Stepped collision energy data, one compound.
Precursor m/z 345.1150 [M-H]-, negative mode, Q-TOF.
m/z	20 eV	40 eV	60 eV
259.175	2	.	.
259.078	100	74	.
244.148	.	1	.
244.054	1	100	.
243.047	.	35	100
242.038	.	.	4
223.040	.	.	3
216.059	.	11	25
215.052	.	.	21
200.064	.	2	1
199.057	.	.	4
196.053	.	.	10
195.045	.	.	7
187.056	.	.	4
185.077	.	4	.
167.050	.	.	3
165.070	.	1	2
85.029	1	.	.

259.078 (C15H12FO3-) rules the low-energy spectrum, and 243.047 (C14H8FO3-) rules the high-energy one.
Question: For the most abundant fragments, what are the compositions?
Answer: 259.078 C15H12FO3-; 244.054 C14H9FO3-; 243.047 C14H8FO3-; 216.059 C13H9FO2-; 215.052 C13H8FO2-
Question: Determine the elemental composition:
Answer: C19H19FO5
Question: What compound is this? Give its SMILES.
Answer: COc1cc(-c2cc3c(cc2OC(C)(C)C(=O)O)OCC3)ccc1F
